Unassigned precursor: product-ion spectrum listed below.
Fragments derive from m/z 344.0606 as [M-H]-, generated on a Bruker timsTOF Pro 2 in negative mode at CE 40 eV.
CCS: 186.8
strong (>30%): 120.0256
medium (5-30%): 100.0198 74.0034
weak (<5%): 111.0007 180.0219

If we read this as [M-H]-, the neutral should be 344.0606 + 1.0073 = 345.0679 Da.
formula_candidates=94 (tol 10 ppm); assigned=C17H13ClFN3O2; error=-0.5 ppm; rdbe=12
Here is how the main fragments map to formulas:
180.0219 C9H7ClNO-, loss of C8H5FN2O
120.0256 C7H3FN-, loss of C10H9ClN2O2
111.0007 C6H4Cl-, loss of C11H8FN3O2
100.0198 C7H2N-, loss of C10H10ClFN2O2
Conclusion: 2-(3-chlorophenyl)-2-[(3-cyano-4-fluorophenyl)formamido]propanamide, C17H13ClFN3O2, NC(=O)C(C)(NC(=O)c1ccc(F)c(C#N)c1)c1cccc(Cl)c1.
